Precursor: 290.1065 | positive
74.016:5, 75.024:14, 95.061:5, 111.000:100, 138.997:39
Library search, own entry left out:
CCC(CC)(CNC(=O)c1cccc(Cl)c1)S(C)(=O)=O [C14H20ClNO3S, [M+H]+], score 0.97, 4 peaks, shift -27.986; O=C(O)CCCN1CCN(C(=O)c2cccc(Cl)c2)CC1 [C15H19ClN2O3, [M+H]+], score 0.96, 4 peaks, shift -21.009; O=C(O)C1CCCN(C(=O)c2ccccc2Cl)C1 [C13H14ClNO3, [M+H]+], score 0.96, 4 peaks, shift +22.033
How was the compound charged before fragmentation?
[M+H]+
What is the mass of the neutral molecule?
289.0982
Molecular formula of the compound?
C15H16ClN3O
Sum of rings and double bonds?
9
Putative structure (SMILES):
Cn1cc(C2CCN(C(=O)c3ccc(Cl)cc3)C2)cn1
Instrument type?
Bruker timsTOF Pro 2
CE:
60 eV
